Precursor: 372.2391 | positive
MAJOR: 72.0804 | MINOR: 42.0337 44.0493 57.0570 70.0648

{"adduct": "[M+H]+", "candidate_formulas": "C20H29N5O2 (-0.8 ppm), C17H33ClF3N3 (+0.8 ppm), C11H31FN9O2P (-1.1 ppm), C13H34FN7S2 (+4.6 ppm); 15 CHNOPSFCl formulas within 5 ppm", "formula": "C20H29N5O2", "fragments": "72.0804 C4H10N+; 70.0648 C4H8N+; 44.0493 C2H6N+", "groups": "amide, tertiary amine, pyridine, pyrazole", "smiles": "CCC(C)n1ncc(C(=O)Nc2ccnc(OCCN(C)C)c2)c1C1CC1", "instrument": "Orbitrap ID-X", "collision_energy": "NCE 60"}
